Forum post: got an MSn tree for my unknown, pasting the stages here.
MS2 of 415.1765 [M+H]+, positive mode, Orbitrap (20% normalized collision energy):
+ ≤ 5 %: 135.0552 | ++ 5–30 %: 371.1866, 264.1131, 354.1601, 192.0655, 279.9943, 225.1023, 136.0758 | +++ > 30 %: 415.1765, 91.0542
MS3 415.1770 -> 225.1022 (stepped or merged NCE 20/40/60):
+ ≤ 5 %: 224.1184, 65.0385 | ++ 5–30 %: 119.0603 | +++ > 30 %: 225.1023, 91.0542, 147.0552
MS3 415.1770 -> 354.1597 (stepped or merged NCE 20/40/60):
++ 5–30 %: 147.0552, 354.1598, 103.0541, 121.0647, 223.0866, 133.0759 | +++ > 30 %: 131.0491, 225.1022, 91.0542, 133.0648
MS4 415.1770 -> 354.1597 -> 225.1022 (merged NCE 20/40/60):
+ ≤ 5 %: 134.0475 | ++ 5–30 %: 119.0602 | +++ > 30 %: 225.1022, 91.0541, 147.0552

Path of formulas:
C24H23N4O3+ -(CH3NO2)-> C23H20N3O+
1. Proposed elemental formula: C24H22N4O3
2. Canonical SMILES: CC(NC(=O)OCc1ccccc1)c1ccc(C(=O)Nc2ccnc3[nH]ccc23)cc1
